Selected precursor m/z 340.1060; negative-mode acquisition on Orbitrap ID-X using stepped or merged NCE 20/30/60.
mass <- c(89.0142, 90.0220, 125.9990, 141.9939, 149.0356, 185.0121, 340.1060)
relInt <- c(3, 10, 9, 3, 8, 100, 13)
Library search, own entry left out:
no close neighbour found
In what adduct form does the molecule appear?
[M-H]-
Which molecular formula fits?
C15H20ClN3O4
What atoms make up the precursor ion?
C15H19ClN3O4-
What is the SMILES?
COC(=O)c1ncc(NC(=O)NCC2CCCC(C)O2)cc1Cl
